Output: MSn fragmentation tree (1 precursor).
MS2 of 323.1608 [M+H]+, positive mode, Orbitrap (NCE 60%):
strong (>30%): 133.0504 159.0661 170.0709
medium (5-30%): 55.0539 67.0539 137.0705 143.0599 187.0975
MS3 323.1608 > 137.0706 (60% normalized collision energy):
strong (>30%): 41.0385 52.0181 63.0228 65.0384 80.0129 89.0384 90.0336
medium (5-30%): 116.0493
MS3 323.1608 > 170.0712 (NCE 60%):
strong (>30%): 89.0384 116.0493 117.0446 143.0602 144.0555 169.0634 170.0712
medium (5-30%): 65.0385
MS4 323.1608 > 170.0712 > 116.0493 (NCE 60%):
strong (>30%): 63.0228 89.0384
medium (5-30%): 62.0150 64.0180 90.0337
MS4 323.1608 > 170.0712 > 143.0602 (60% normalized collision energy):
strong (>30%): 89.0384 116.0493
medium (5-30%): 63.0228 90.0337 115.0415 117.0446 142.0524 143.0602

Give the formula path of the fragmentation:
C17H19N6O+ -(C10H10N4)-> C7H9N2O+
C17H19N6O+ -(C7H11N3O)-> C10H8N3+ -(C2H2N2)-> C8H6N+
C17H19N6O+ -(C7H11N3O)-> C10H8N3+ -(CHN)-> C9H7N2+
Q: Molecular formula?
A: C17H18N6O
Q: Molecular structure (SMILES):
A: N#Cc1nccnc1N1CCC(COc2ccc(C3CC3)nn2)C1
